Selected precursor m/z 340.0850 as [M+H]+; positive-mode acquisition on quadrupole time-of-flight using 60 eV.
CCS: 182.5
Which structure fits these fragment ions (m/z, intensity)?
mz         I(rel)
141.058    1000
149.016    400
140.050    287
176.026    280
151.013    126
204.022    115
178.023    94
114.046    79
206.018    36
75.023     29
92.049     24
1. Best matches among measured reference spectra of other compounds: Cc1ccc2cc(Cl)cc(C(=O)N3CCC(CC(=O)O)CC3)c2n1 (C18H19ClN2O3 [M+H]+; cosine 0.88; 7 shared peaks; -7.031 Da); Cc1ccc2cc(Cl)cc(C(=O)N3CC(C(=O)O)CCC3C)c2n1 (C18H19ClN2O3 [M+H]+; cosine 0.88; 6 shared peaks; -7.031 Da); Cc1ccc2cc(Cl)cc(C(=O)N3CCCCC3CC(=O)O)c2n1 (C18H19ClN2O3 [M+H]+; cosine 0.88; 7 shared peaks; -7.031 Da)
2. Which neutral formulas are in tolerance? C12H19Cl2F4NO (-0.8 ppm), C18H14ClN3O2 (+0.8 ppm), C10H18ClN5O4S (+2.7 ppm), C11H10F5N5O2 (+6.7 ppm), C8H17ClF3N5O2S (+9.9 ppm); 89 CHNOPSFCl formulas within 10 ppm
3. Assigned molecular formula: C18H14ClN3O2
4. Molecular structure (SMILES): O=C(N)c1cccc(NC(=O)c2cc(Cl)cc3ccc(C)nc23)c1
